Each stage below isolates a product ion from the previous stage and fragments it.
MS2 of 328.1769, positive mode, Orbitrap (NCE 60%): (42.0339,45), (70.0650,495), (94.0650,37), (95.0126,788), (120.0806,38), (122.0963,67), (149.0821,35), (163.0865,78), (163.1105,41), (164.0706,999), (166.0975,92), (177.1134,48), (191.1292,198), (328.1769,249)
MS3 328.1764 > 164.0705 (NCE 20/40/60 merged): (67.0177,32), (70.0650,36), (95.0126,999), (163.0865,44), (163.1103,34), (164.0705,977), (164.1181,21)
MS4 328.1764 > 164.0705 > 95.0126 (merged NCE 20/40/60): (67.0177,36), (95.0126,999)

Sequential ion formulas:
C17H22N5O2+ -(C8H12N4)-> C9H10NO2+ -(C4H7N)-> C5H3O2+
ADDUCT: [M+H]+
FORMULA: C17H21N5O2
SMILES: C1CCN(c2cc(N3CCN(C(=O)c4ccco4)CC3)cnn2)C1
